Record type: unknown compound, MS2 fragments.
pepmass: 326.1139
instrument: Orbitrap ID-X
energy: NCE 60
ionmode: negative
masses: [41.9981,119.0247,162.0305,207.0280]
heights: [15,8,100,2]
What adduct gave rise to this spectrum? [M-H]-
Write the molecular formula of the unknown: C17H17N3O4
Please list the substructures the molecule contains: methoxy; benzene ring; pyridine; pyrimidine
Elucidated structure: COc1ccc(CCn2c(=O)[nH]c3cccnc3c2=O)cc1OC
